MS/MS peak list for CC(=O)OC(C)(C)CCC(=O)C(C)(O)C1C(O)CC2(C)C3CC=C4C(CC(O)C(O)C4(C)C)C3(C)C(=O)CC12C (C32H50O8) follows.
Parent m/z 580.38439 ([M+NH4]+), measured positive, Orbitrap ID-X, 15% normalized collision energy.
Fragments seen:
113.09572 15 C7H13O+
167.10651 3 C10H15O2+
449.30505 3 C30H41O3+
467.31605 7 C30H43O4+
485.32640 31 C30H45O5+
503.33670 100 C30H47O6+
580.38443 3
